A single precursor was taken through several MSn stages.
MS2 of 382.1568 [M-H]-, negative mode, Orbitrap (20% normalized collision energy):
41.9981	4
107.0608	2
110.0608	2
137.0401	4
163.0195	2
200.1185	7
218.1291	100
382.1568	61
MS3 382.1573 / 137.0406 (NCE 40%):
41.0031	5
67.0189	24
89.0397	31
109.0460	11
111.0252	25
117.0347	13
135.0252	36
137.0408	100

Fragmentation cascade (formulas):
C21H21FN3O3-, minus C13H15N3O2 gives C8H6FO-
Question: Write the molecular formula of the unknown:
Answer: C21H22FN3O3
Question: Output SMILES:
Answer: NC(=O)C1CCN(c2ccccc2NC(=O)C2Cc3cc(F)ccc3O2)CC1
